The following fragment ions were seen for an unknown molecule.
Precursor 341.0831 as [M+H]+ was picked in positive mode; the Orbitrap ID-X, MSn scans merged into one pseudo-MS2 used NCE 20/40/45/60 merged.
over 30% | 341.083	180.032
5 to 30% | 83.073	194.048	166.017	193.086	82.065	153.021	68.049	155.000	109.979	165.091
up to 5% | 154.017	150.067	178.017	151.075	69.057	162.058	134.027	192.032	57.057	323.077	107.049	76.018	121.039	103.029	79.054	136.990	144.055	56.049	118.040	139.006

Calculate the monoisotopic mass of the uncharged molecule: 340.0761
What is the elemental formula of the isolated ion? C14H18ClN4O2S+
What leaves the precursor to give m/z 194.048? C5H9NO2S
Q: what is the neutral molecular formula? C14H17ClN4O2S
Predicted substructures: nitrile; sulfonamide; pyridine; aryl chloride
Compound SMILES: N#Cc1cnc(N2CCCN(S(=O)(=O)C3CC3)CC2)c(Cl)c1
